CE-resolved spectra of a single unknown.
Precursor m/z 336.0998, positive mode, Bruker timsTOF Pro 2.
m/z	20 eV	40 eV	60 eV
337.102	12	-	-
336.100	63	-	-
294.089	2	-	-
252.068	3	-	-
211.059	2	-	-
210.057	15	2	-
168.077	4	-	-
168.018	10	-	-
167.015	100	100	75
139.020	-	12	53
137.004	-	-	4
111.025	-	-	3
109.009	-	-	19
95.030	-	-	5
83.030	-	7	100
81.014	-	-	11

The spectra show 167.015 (C8H4FO3+) as the strongest signal at low energy, with 83.030 (C5H4F+) taking its place at high energy.
Adduct	[M+H]+
Fragments	210.057 C10H9FNO3+; 167.015 C8H4FO3+; 139.020 C7H4FO2+; 109.009 C6H2FO+; 83.030 C5H4F+; 81.014 C5H2F+
Formula	C15H14FN3O5
Smiles	Cc1nnc(C2CN(C(=O)c3c(F)ccc4c3OCO4)CCO2)o1
